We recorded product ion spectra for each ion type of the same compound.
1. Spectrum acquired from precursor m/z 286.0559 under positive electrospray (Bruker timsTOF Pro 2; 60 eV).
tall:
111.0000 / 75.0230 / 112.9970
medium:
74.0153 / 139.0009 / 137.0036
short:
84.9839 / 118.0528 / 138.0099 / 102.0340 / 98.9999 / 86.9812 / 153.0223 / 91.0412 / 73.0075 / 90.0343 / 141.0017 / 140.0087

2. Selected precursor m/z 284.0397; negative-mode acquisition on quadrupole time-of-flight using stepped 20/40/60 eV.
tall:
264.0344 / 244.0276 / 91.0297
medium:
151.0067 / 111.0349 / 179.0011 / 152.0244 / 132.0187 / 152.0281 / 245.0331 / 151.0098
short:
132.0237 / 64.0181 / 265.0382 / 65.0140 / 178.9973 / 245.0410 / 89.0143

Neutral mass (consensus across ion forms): 285.0486 from 286.0559 as [M+H]+; 285.0470 from 284.0397 as [M-H]-
Formula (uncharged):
C12H10ClF2N3O
Give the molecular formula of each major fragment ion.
from the [M-H]- precursor, 264.0344 C12H8ClFN3O-, 244.0276 C12H7ClN3O-, 179.0011 C8H4ClN2O-, 152.0244 C9H2N3-, 151.0067 C7H4ClN2-
What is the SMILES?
FC1(F)CC(Nc2nnc(-c3cccc(Cl)c3)o2)C1
